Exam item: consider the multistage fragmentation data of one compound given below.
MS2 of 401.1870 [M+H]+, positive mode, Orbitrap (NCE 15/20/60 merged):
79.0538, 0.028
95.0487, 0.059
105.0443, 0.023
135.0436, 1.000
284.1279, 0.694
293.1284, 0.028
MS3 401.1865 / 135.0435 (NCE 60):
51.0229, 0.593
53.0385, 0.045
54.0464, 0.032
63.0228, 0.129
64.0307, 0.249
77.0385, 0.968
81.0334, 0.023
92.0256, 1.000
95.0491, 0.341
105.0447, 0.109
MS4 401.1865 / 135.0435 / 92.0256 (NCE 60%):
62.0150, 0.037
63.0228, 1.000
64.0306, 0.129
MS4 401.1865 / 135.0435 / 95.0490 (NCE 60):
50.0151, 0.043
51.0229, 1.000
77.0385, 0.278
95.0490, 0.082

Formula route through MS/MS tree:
C25H25N2O3+, minus C17H18N2O gives C8H7O2+, minus C2H3O gives C6H4O+
C25H25N2O3+, minus C17H18N2O gives C8H7O2+, minus C2O gives C6H7O+
Formula	C25H24N2O3
Smiles	COc1ccc(C(CNC(=O)c2ccccc2OC)c2c[nH]c3ccccc23)cc1
